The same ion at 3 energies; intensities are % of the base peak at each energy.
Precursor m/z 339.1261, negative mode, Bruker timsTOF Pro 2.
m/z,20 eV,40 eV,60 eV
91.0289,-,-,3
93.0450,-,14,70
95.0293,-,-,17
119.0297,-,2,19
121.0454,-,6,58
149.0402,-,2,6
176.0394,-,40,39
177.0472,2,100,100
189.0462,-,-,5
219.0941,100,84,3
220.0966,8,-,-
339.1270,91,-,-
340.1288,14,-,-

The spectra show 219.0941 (C12H12FN2O-) as the strongest signal at low energy, with 177.0472 (C9H6FN2O-) taking its place at high energy.
What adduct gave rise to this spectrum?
[M-H]-
Based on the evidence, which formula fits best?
C18H17FN4O2
Elucidated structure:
CC(C)n1[nH]c(-c2ccc(F)cc2)c(C(=O)Nc2ccccn2)c1=O
